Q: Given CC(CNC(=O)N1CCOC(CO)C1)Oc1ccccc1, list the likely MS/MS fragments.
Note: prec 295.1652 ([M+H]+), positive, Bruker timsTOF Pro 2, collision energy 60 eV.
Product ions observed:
# dominant, >30%
70.0292,70.0660,88.0398,100.0755
# intermediate, 5-30%
80.0498,82.0658,85.0518,86.0614,95.0486
# minor, <5%
192.1598,202.0240
